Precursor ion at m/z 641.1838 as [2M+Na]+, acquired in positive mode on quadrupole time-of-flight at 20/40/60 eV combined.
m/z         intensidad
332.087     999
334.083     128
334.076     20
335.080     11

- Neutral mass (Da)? 309.0970
- Suggest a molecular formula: C14H19N3OS2
- Which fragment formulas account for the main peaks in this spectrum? 332.087 C14H19N3NaOS2+
